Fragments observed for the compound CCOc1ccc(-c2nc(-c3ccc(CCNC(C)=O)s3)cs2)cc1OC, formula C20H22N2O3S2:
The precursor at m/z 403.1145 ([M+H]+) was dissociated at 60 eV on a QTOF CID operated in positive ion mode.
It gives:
strong (>30%): 134.0192 301.0234 314.0312
medium (5-30%): 123.0270 165.9910 166.9990 244.0253 257.0336 269.0357 272.0198 273.0276 285.0279 286.0352 288.0233 303.0274 316.0353
Collision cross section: 195.5
